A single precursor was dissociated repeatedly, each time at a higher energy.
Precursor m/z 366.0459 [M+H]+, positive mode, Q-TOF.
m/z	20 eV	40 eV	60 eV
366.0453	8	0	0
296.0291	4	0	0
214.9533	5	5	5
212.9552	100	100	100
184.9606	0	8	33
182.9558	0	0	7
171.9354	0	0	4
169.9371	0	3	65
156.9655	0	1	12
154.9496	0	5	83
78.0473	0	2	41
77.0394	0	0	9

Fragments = 212.9552 C8H6BrO2+; 184.9606 C7H6BrO+; 156.9655 C6H6Br+; 154.9496 C6H4Br+; 78.0473 C6H6+
Formula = C15H16BrN3O3
Smiles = COc1ccc(C(=O)N2CCCCC2c2ncon2)cc1Br
